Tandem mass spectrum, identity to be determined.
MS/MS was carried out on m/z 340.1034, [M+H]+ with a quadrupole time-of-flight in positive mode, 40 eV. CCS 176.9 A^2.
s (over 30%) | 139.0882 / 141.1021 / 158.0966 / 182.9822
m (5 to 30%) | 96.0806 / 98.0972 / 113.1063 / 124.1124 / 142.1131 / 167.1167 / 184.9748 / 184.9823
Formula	C15H22BrN3O
Name	1-[(2-bromo-3-methylphenyl)methyl]-3-(1-methylpiperidin-4-yl)urea
Smiles	Cc1cccc(CNC(=O)NC2CCN(C)CC2)c1Br
